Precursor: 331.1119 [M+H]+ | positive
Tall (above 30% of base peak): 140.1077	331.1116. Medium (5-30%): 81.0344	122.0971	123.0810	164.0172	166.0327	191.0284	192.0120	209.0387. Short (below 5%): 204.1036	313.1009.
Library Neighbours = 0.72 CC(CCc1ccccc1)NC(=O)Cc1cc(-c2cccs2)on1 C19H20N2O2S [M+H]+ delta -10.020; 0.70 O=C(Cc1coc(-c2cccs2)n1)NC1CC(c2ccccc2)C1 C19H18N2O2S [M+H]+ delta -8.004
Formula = C17H18N2O3S
Groups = amide; furan; thiophene
Smiles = CC(CCc1ccco1)NC(=O)Cc1coc(-c2cccs2)n1
Instrument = Bruker timsTOF Pro 2
Collision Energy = 20 eV
Ccs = 175.5
